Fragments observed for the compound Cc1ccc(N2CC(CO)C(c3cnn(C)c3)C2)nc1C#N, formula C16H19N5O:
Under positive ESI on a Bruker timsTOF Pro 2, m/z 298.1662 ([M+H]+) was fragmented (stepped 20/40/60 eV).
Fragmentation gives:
big peaks | 146.072 [C8H8N3+]	298.167 [C16H20N5O+]	153.103 [C8H13N2O+]
mid-size peaks | 117.045 [C7H5N2+]	90.035 [C6H4N+]	135.092 [C8H11N2+]	95.061 [C5H7N2+]	147.092 [C9H11N2+]	280.156 [C16H18N5+]	119.061 [C7H7N2+]	198.103 [C12H12N3+]	121.077 [C7H9N2+]
